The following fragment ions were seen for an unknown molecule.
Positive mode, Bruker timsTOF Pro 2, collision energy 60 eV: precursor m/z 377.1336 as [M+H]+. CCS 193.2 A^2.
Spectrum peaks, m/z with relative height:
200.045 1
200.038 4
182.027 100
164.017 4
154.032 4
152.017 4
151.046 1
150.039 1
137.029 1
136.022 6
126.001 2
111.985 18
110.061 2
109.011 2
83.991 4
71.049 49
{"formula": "C19H21FN2O3S", "groups": "amide; benzene ring; piperidine; thiazole; aryl fluoride", "smiles": "O=C(c1csc(C2CCCO2)n1)N1CCC(Oc2ccc(F)cc2)CC1"}
